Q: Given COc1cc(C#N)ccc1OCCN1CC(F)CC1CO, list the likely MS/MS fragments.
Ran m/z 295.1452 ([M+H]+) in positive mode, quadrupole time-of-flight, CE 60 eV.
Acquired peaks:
[88.056, 1000] C4H7FN+
[68.050, 361] C4H6N+
[82.066, 121] C5H8N+
[114.072, 113] C6H9FN+
[94.066, 98] C6H8N+
[80.050, 89] C5H6N+
[146.024, 76] C8H4NO2+
[101.064, 70] C5H8FN+
[90.034, 64]
[108.081, 62] C7H10N+
[148.040, 51] C8H6NO2+
[92.050, 46] C6H6N+
[102.072, 44] C5H9FN+
[91.055, 42] C4H8FO+
[102.034, 38] C7H4N+
[83.073, 38] C5H9N+
